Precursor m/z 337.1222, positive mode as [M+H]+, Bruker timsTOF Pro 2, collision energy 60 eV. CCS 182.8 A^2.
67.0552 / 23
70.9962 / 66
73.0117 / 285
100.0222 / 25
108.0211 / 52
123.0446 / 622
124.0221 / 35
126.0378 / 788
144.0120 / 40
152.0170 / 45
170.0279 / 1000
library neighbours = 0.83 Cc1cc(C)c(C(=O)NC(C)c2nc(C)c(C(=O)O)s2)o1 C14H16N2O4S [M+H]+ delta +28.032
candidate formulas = C14H14F2N6O2 (+0.9 ppm), C16H20N2O4S (+1.6 ppm), C15H25ClO4S (-3.8 ppm), C18H21ClO4 (+6.2 ppm), C9H20F3N4O4P (-7.4 ppm); 77 CHNOPSFCl formulas within 10 ppm
formula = C16H20N2O4S
smiles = c1cc(C(=O)NC(C)c2nc(C)c(C(=O)OCC)s2)oc1CC
